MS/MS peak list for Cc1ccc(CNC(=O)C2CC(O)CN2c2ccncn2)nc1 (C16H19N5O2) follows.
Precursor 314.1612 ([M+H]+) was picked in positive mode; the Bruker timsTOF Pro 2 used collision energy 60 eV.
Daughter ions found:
# M/Z	Int.
146.072	1.00
108.056	0.24
136.087	0.22
120.056	0.18
164.082	0.16
119.061	0.12
68.049	0.08
